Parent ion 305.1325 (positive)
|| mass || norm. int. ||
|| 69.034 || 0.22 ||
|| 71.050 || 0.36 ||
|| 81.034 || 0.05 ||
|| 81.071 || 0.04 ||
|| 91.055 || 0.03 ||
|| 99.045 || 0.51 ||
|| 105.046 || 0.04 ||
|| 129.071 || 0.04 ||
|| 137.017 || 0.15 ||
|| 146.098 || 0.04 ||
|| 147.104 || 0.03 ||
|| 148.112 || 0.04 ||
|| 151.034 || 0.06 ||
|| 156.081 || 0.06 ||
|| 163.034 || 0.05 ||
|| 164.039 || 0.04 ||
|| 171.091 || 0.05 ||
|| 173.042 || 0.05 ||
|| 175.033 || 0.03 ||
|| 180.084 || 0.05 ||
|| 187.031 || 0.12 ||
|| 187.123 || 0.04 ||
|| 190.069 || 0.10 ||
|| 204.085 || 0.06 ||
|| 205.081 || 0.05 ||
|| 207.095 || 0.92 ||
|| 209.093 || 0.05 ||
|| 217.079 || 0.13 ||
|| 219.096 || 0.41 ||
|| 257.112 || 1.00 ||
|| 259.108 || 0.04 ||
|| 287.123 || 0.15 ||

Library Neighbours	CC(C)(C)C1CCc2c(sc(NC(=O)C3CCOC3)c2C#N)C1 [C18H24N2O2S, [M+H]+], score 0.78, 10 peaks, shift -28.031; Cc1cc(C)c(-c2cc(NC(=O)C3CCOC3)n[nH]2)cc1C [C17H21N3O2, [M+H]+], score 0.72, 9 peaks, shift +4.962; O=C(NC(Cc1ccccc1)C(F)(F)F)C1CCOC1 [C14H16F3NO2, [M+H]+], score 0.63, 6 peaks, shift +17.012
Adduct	[M+H]+
Formula	C16H20N2O2S
Fragments	287.123 C16H19N2OS+, 257.112 C15H17N2S+, 219.096 C12H15N2S+, 207.095 C11H15N2S+, 137.017 C6H5N2S+, 99.045 C5H7O2+, 71.050 C4H7O+, 69.034 C4H5O+
Smiles	N#Cc1c(NC(=O)C2CCOC2)sc2c1CCCCCC2
Name	N-{3-cyano-4H,5H,6H,7H,8H,9H-cycloocta[b]thiophen-2-yl}oxolane-3-carboxamide
Instrument	Bruker timsTOF Pro 2
Collision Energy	40 eV
Ccs	174.4
